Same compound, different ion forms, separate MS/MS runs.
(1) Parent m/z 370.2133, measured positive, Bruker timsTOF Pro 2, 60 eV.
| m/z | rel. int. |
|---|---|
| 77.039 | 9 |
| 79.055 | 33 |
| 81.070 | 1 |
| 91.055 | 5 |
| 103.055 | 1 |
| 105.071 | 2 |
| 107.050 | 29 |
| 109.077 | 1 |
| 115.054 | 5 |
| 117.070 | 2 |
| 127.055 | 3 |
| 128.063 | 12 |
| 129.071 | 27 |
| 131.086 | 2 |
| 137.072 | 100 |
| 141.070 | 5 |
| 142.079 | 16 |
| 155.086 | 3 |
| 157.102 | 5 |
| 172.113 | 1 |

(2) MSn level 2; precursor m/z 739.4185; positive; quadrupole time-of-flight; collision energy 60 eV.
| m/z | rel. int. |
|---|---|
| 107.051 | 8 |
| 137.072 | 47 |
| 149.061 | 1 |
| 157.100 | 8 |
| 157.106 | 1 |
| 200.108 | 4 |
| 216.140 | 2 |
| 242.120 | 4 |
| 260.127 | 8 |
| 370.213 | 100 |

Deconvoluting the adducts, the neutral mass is 369.2060 from 370.2133 as [M+H]+, 369.2056 from 739.4185 as [2M+H]+.
formula: C21H27N3O3
fragments: from the [M+H]+ precursor, 142.079 C11H10+, 137.072 C7H9N2O+, 129.071 C10H9+, 107.050 C7H7O+, 79.055 C6H7+
smiles: Cc1nn(C)c(C)c1C(=O)N1CCC(C(CC(=O)O)c2ccccc2)CC1
